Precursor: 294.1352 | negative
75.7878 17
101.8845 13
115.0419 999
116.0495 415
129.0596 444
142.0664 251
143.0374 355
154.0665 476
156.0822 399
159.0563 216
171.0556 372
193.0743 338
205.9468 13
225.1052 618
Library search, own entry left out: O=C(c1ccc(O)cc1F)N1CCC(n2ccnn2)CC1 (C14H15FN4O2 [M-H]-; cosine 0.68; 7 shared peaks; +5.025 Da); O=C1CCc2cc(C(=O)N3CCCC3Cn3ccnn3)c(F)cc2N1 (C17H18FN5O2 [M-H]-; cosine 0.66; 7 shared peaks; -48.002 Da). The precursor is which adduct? [M-H]-. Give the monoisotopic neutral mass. 295.1433. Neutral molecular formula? C16H17N5O. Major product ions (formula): 225.1052 C14H13N2O-, 171.0556 C10H7N2O-, 159.0563 C9H7N2O-, 116.0495 C8H6N-, 115.0419 C8H5N-. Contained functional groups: amide, benzene ring, indole, pyrrolidine. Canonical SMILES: [nH]1ccc2c(C(=O)N3CCCC3Cn3ccnn3)cccc12. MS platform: Bruker timsTOF Pro 2. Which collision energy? 40 eV. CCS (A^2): 176.7.
